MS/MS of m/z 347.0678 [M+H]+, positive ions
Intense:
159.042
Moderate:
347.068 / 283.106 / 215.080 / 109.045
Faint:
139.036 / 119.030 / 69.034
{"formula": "C14H13F3N2O3S", "fragments": "159.042 C8H6F3+, 119.030 C8H4F+, 109.045 C7H6F+", "smiles": "O=S(=O)(Cc1ccc(C(F)(F)F)cc1)Cc1noc(C2CC2)n1", "instrument": "Bruker timsTOF Pro 2", "collision_energy": "stepped 20/40/60 eV", "ccs": "166.3"}
